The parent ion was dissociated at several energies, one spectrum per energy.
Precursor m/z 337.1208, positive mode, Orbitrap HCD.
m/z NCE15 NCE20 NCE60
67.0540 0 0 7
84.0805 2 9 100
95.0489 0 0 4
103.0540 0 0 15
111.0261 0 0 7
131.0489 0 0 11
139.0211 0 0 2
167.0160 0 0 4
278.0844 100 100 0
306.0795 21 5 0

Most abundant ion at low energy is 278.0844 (C14H16NO3S+); at high energy it is 84.0805 (C5H10N+).
1. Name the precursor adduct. [M+H]+
2. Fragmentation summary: 306.0795 C15H16NO4S+; 278.0844 C14H16NO3S+; 131.0489 C9H7O+; 103.0540 C8H7+; 84.0805 C5H10N+
3. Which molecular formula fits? C16H20N2O4S
4. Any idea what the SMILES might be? CNC(=O)C1(NC(=O)C2Cc3ccccc3S2(=O)=O)CCCC1
